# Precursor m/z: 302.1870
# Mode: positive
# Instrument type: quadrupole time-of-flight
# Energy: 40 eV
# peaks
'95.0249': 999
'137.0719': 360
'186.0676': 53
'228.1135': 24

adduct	[M+H]+
formula	C17H23N3O2
smiles	CCC(C)Oc1ccc(NC(=O)c2ccn(C(C)C)n2)cc1
name	N-[4-(butan-2-yloxy)phenyl]-1-(propan-2-yl)-1H-pyrazole-3-carboxamide
